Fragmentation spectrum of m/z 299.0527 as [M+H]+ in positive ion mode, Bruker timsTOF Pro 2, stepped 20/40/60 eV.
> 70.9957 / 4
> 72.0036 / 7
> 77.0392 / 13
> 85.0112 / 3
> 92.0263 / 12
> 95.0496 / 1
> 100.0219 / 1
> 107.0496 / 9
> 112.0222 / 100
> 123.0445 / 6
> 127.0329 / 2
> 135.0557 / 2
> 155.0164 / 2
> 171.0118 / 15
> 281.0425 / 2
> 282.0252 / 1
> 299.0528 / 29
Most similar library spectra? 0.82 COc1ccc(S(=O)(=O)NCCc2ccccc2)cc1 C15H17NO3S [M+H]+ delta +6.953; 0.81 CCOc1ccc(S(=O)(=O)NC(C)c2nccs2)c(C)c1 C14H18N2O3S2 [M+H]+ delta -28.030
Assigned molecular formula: C12H14N2O3S2
What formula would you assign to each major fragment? 171.0118 C7H7O3S+, 112.0222 C5H6NS+, 107.0496 C7H7O+, 92.0263 C6H4O+, 77.0392 C6H5+
What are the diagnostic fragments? 77.0392 = phenyl
Name: 4-methoxy-N-[(4-methyl-1,3-thiazol-2-yl)methyl]benzene-1-sulfonamide
Structure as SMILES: COc1ccc(S(=O)(=O)NCc2nc(C)cs2)cc1
